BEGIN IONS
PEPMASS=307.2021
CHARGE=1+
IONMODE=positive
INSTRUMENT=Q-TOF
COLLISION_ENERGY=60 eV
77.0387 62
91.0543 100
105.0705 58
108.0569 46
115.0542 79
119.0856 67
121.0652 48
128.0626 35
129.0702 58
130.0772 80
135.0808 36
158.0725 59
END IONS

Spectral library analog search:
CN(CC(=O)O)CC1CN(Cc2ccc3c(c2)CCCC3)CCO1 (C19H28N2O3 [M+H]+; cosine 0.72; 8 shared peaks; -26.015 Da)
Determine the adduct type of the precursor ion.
[M+H]+
Formulas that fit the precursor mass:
C17H26N2O3 (+1.6 ppm), C15H31O4P (-3.8 ppm), C12H27ClN6O (+4.4 ppm), C11H27N6O2P (+4.9 ppm), C14H30N2O3S (-9.4 ppm); 14 CHNOPSFCl formulas within 10 ppm
What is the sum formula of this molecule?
C17H26N2O3
What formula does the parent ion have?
C17H27N2O3+
What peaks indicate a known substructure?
91.0543 = benzyl/tropylium, 77.0387 = phenyl
What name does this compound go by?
3-(butan-2-yl)-1-{[4-methyl-2-(oxolan-3-yloxy)phenyl]methyl}urea
Identify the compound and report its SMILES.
C(NC(=O)NC(C)CC)c1ccc(C)cc1OC1CCOC1
